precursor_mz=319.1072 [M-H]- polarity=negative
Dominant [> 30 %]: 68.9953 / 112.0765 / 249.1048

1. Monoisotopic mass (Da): 320.1148
2. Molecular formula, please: C14H16F4N2O2
3. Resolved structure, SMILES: O=C(Nc1cccc(F)c1)N1CCC(C(O)C(F)(F)F)CC1
4. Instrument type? Orbitrap ID-X
5. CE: 30% (normalized)
